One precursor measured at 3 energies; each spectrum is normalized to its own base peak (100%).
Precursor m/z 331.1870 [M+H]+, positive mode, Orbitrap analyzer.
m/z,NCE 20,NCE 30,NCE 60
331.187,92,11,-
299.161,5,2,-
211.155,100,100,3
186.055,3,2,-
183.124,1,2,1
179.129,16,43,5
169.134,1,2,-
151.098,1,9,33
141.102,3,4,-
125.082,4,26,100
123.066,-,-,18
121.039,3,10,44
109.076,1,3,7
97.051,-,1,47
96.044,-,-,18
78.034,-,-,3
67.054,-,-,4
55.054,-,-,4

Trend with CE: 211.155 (C10H19N4O+) dominant early, 125.082 (C5H9N4+) dominant late.
{"fragments": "211.155 C10H19N4O+, 179.129 C9H15N4+, 151.098 C7H11N4+, 125.082 C5H9N4+, 123.066 C5H7N4+, 121.039 C6H5N2O+, 96.044 C5H6NO+", "formula": "C16H22N6O2", "smiles": "CCn1c(C(=O)Nc2ccccn2)nnc1N1CCC(OC)CC1"}
